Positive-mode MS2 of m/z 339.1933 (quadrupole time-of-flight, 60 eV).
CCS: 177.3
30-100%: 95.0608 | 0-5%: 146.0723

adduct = [M+H]+
formula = C18H22N6O
fragments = 95.0608 C5H7N2+
smiles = COC1CC(c2nc(-c3cccnc3)c[nH]2)N(Cc2cnn(C)c2)C1
